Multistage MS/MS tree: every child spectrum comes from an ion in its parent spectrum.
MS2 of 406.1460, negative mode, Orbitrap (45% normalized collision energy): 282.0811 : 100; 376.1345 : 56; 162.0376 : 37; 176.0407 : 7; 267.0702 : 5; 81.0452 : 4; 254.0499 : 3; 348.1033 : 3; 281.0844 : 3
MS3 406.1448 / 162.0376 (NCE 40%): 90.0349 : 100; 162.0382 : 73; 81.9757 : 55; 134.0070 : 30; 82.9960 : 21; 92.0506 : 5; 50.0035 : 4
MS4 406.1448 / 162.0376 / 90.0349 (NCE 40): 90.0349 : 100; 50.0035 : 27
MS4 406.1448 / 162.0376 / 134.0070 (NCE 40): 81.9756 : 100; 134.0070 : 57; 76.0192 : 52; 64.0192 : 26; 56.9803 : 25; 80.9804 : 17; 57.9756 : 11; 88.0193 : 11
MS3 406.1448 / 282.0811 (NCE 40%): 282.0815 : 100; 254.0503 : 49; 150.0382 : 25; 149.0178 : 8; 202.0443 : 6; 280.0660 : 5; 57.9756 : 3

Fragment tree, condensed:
C20H20N7OS-, minus C6H8N2O gives C14H12N5S-
adduct: [M-H]-
formula: C20H21N7OS
smiles: Cn1cc(C(CO)Nc2nc(-c3cnccn3)nc3sc4c(c23)CCCC4)cn1
